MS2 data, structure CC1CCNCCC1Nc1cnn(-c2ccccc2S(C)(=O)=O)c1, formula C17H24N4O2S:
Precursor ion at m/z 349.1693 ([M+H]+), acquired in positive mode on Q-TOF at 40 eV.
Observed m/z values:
strong (>30%): 112.1123 [C7H14N+]
medium (5-30%): 70.0652 [C4H8N+] 83.0854 [C6H11+]
weak (<5%): 159.0793 238.0647 [C10H12N3O2S+]
